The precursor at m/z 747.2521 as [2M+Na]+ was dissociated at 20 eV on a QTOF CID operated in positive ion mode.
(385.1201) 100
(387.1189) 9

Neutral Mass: 362.1300
Formula: C18H22N2O4S
Rdbe: 9
